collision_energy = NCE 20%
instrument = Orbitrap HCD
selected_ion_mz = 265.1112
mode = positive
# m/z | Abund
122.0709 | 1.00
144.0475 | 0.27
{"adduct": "[M]+", "formula": "C12H17N4OS+", "fragments": "144.0475 C6H10NOS+, 122.0709 C6H8N3+", "class": "Diazines / Pyrimidines and pyrimidine derivatives", "np_class": "Alkaloids / Nicotinic acid alkaloids / Pyridine alkaloids", "smiles": "Cc1ncc(C[n+]2csc(CCO)c2C)c(N)n1", "name": "thiamine"}
